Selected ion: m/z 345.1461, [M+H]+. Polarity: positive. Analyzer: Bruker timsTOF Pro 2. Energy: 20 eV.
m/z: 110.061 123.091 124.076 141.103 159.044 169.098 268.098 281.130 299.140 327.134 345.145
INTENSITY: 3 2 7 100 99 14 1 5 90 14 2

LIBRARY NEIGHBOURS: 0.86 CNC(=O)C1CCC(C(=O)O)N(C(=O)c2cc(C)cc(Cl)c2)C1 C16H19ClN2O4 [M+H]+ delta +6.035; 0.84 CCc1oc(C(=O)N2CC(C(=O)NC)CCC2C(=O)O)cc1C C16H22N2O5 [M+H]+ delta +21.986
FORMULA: C18H20N2O5
FRAGMENTS: 327.134 C18H19N2O4+; 299.140 C17H19N2O3+; 169.098 C8H13N2O2+; 159.044 C10H7O2+; 141.103 C7H13N2O+
NEUTRAL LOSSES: H2O (water) to 327.134; CH2O2 (formic acid (or H2O + CO)) to 299.140
SMILES: CNC(=O)C1CCC(C(=O)O)N(C(=O)c2coc3c(C)cccc23)C1
NAME: (2S,5S)-1-(7-methyl-1-benzofuran-3-carbonyl)-5-(methylcarbamoyl)piperidine-2-carboxylic acid
